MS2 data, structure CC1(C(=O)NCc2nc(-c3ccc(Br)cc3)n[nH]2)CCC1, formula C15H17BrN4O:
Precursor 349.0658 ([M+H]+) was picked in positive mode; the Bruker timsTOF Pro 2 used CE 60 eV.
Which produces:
69.0715; I=2 = C5H9+
103.0421; I=8
154.9502; I=5 = C6H4Br+
181.9610; I=100
235.9812; I=6 = C9H7BrN3+
CCS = 179.2
